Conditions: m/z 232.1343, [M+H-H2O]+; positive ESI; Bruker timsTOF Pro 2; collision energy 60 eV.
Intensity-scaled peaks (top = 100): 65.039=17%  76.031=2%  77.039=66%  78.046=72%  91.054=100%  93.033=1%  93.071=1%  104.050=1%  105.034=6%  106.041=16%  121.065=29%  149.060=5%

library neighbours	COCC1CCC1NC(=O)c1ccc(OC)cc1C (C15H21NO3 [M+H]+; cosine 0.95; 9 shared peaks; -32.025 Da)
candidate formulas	C7H19N7OS (+1.6 ppm), C14H19NO3 (+4.4 ppm), C11H23NO3S (-9.1 ppm); 8 CHNOPSFCl formulas within 10 ppm
formula	C14H19NO3
fragments	91.054 C7H7+, 78.046 C6H6+, 77.039 C6H5+
diagnostic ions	105.034 = benzoyl, 77.039 = phenyl
groups	amide, alcohol, methoxy, benzene ring
smiles	COc1ccc(C(=O)NCC2(CO)CC2)c(C)c1
